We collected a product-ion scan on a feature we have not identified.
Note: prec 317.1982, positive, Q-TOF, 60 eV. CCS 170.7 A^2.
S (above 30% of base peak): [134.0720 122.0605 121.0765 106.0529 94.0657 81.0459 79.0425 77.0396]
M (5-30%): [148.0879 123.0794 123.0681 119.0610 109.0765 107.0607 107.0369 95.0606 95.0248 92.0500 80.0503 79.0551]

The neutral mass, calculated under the [M+H]+ assumption, is 317.1982 - 1.0073 = 316.1909 Da.
For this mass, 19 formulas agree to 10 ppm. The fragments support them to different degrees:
C10H24N10S +1.0 ppm, 87%
C17H24N4O2 +3.2 ppm, 100%
C10H21FN10O +8.0 ppm, 100%
C12H22F2N8 -8.3 ppm, 87%
Equal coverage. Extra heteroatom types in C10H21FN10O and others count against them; C17H24N4O2 stands (+3.2 ppm, RDBE 8).
Key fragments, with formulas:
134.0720 C7H8N3+, loss of C10H17NO2
122.0605 C7H8NO+, loss of C10H17N3O
121.0765 C7H9N2+, loss of C10H16N2O2
109.0765 C6H9N2+, loss of C11H16N2O2
106.0529 C6H6N2+, loss of C11H19N2O2
94.0657 C6H8N+, loss of C11H17N3O2
81.0459 C4H5N2+, loss of C13H20N2O2
79.0425 C5H5N+, loss of C12H20N3O2
77.0396 C6H5+, loss of C11H20N4O2
Substructure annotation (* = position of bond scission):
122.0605 *Cc1cccc(OC)n1
121.0765 *C(*)c1ccnn1C(C)C
109.0765 *c1ccnn1C(C)C
106.0529 *NCc1cccc(*)n1
Structure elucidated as COc1cccc(CNC2CCOC2c2ccnn2C(C)C)n1; its formula is C17H24N4O2.
Mirror-image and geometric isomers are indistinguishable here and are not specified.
